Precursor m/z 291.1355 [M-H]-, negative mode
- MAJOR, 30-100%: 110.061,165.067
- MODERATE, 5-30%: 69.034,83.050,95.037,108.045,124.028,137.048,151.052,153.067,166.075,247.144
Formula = C15H20N2O4
Smiles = CCc1onc(C)c1C(=O)N1CC2CCCC2(C(=O)O)C1
Instrument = Bruker timsTOF Pro 2
Collision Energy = 40 eV
Ccs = 182.2
